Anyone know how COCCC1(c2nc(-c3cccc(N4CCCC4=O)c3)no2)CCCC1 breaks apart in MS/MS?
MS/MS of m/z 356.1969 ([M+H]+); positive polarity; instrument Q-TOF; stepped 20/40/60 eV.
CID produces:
95.086 | 82% C7H11+
160.077 | 21% C10H10NO+
202.099 | 14% C11H12N3O+
214.099 | 38% C12H12N3O+
267.150 | 16% C17H19N2O+
296.177 | 100% C18H22N3O+
324.171 | 76% C19H22N3O2+
356.197 | 64% C20H26N3O3+
